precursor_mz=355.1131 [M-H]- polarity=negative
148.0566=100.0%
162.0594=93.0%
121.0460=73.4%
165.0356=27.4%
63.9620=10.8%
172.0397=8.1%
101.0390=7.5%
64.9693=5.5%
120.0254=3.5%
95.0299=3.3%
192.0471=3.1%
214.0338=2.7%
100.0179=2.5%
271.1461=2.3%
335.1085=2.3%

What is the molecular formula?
C16H21FN2O4S
Write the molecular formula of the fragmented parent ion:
C16H20FN2O4S-
Top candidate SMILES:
CC1CCCN(S(=O)(=O)N2CCc3c(F)ccc(C(=O)O)c3C2)C1
So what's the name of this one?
5-fluoro-2-[(3-methylpiperidin-1-yl)sulfonyl]-1,2,3,4-tetrahydroisoquinoline-8-carboxylic acid
MS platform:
Bruker timsTOF Pro 2
Energy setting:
40 eV
Collision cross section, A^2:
188.6
